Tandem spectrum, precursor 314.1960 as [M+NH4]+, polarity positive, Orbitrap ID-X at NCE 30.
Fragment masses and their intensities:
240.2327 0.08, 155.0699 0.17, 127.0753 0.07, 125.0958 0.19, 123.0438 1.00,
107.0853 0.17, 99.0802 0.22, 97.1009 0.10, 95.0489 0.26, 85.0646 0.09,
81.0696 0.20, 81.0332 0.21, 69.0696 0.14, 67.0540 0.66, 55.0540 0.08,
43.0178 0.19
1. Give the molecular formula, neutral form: C16H24O5
2. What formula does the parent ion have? C16H28NO5+
3. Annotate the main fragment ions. 123.0438 C7H7O2+; 95.0489 C6H7O+; 67.0540 C5H7+
4. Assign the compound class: Organooxygen compounds / Alcohols and polyols
5. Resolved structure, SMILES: O(C)C1C(=O)CCC2(CO2)C1(O)C1(C)OC1CC=C(C)C
6. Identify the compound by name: Ovalicin
